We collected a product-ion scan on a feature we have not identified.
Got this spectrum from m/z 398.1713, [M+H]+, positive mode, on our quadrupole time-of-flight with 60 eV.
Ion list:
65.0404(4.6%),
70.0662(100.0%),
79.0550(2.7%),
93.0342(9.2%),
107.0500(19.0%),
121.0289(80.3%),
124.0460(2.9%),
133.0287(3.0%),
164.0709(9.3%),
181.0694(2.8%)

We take [M+H]+, so the intact neutral weighs 398.1713 - 1.0073 = 397.1640 Da.
Formula: C21H23N3O5, +0.6 ppm, RDBE 12 (one of 108 candidates at 10 ppm).
With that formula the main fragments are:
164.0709 C9H10NO2+, loss of C12H14N2O3
133.0287 C8H5O2+, loss of C13H19N3O3
121.0289 C7H5O2+, loss of C14H19N3O3
107.0500 C7H7O+, loss of C14H17N3O4
93.0342 C6H5O+, loss of C15H19N3O4
70.0662 C4H8N+, loss of C17H16N2O5; pyrrolinium (proline/pyrrolidine immonium)
65.0404 C5H5+, loss of C16H19N3O5
Substructures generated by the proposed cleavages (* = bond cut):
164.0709 *Cc1cccc(OCC(N)=O)c1
133.0287 *C(=O)COc1cccc(*)c1
121.0289 *C(=O)c1ccccc1O
93.0342 *c1ccccc1O
Match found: C21H23N3O5 / NC(=O)COc1cccc(CNC(=O)C2CCCN2C(=O)c2ccccc2O)c1
